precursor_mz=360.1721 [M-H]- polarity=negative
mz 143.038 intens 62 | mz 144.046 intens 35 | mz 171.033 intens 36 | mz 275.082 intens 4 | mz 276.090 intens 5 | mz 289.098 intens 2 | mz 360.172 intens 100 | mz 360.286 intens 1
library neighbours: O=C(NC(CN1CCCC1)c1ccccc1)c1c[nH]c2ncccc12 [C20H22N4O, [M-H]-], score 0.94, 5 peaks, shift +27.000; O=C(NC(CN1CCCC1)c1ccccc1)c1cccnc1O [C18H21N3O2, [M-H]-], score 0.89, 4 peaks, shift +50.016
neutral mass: 361.1790
formula: C22H23N3O2
fragments: 171.033 C10H5NO2-, 144.046 C9H6NO-, 143.038 C9H5NO-
smiles: C1CCN(CC(NC(=O)c2c[nH]c(=O)c3ccccc23)c2ccccc2)C1
name: 1-oxo-N-[1-phenyl-2-(pyrrolidin-1-yl)ethyl]-1,2-dihydroisoquinoline-4-carboxamide
instrument: Bruker timsTOF Pro 2
collision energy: stepped 20/40/60 eV
ccs: 198.8
